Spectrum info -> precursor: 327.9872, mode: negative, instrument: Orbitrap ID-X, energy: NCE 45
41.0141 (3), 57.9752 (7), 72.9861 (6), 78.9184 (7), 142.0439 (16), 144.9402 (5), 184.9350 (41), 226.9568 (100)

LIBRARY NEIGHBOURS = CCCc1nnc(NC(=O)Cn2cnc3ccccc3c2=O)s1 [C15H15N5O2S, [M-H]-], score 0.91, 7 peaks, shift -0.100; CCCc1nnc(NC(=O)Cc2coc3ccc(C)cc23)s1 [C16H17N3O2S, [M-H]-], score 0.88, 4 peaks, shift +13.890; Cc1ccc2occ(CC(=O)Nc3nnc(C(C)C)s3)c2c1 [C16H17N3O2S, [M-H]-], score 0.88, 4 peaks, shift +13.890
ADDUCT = [M-H]-
FORMULA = C10H12BrN5OS
PRECURSOR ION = C10H11BrN5OS-
SMILES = CC(C)c1nnc(NC(=O)Cn2cc(Br)cn2)s1
